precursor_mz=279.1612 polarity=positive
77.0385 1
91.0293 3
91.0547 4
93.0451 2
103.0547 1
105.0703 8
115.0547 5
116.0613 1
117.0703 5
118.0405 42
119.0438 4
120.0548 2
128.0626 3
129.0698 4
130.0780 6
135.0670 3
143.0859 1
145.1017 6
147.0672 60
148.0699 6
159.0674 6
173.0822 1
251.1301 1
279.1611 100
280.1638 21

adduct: [M+H]+
neutral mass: 278.1531
formula: C17H18N4
diagnostic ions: 91.0547 = benzyl/tropylium
smiles: Cc1ccccc1C1CCN(c2ncnc3[nH]ccc23)C1
name: 3-(2-methylphenyl)-1-{7H-pyrrolo[2,3-d]pyrimidin-4-yl}pyrrolidine
instrument: Bruker timsTOF Pro 2
collision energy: stepped 20/40/60 eV
ccs: 168.8
